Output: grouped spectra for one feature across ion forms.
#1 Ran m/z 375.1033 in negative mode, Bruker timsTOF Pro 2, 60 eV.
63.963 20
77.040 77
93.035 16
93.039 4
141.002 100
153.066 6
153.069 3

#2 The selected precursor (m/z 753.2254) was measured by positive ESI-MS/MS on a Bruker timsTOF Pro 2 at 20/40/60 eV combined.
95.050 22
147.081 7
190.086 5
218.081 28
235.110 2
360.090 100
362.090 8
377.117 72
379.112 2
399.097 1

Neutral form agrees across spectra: 376.1106 from 375.1033 as [M-H]-, 376.1091 from 753.2254 as [2M+H]+.
1. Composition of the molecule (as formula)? C18H20N2O5S
2. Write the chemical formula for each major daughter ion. from the [M-H]- precursor, 153.066 C7H9N2O2-; 141.002 C6H5O2S-; 93.035 C6H5O-; 77.040 C6H5-; 63.963 O2S-
3. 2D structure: NC(=O)C1CCCC1NC(=O)c1ccc(CS(=O)(=O)c2ccccc2)o1
